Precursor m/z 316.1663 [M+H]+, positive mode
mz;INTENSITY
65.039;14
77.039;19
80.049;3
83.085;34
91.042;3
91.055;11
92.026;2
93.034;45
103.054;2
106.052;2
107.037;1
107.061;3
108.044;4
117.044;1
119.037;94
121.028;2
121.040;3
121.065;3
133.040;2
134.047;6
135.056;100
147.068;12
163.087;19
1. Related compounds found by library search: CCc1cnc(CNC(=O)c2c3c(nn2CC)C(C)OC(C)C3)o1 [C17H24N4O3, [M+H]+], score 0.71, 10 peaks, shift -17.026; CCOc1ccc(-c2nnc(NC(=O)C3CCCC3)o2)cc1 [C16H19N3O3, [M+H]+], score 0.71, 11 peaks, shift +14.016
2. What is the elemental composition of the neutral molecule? C17H21N3O3
3. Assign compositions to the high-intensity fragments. 135.056 C7H7N2O+, 93.034 C6H5O+, 83.085 C6H11+
4. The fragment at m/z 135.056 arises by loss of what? C10H15NO2
5. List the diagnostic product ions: 77.039 = phenyl
6. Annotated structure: CCOc1ccc(-c2nnc(NC(=O)C3CCCCC3)o2)cc1
7. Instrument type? Bruker timsTOF Pro 2
8. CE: 60 eV
9. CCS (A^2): 184.3
